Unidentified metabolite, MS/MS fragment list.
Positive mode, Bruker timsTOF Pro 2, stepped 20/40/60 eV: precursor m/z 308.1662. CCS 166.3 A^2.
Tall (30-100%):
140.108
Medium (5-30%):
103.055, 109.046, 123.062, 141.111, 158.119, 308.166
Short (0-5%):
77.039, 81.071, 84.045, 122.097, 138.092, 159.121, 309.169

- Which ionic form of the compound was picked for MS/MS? [M+H]+
- Write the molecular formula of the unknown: C17H22FNO3
- What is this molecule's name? 3-{1-[3-(2-fluorophenyl)propanoyl]piperidin-2-yl}propanoic acid
- Translate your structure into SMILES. O=C(O)CCC1CCCCN1C(=O)CCc1ccccc1F
